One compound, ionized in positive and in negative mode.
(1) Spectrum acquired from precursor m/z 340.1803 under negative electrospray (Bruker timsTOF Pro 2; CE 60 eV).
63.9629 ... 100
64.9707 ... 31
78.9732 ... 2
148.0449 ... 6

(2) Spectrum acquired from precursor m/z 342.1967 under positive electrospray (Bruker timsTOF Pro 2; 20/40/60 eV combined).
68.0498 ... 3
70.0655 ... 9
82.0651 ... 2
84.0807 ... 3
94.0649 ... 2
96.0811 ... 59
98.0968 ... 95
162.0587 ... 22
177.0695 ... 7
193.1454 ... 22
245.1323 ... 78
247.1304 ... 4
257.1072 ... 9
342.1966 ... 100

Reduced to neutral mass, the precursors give 341.1876 from 340.1803 as [M-H]-; 341.1894 from 342.1967 as [M+H]+.
{"formula": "C15H27N5O2S", "fragments": "from the [M+H]+ precursor, 245.1323 C11H21N2O2S+; 193.1454 C10H17N4+; 162.0587 C6H12NO2S+; 98.0968 C6H12N+; 96.0811 C6H10N+", "smiles": "CCn1ncnc1CN1CCCC(S(=O)(=O)NC2CCCC2)C1"}
